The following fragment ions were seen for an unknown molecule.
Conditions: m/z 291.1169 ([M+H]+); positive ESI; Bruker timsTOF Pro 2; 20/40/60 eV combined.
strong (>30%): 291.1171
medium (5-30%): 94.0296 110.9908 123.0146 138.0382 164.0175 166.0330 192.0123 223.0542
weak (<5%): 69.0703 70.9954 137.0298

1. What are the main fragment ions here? 223.0542 C10H11N2O2S+; 192.0123 C9H6NO2S+; 166.0330 C8H8NOS+; 138.0382 C7H8NS+; 110.9908 C5H3OS+
2. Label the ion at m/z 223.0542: C10H11N2O2S+
3. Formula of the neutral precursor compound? C15H18N2O2S
4. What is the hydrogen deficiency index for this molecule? 8
5. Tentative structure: Cc1sc(-c2ccco2)nc1C(=O)N(C)C1CCCC1
